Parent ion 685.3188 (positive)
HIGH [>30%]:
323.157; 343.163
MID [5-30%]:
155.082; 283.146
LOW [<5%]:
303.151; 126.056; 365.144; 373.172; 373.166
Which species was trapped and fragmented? [2M+H]+. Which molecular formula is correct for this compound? C17H21F3N2O2. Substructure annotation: amide; lactam; benzene ring; trifluoromethyl. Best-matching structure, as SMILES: CC(C)(CNC(=O)C1CCNC(=O)C1)c1ccc(C(F)(F)F)cc1. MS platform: Bruker timsTOF Pro 2. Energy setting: 40 eV. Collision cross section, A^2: 244.6.
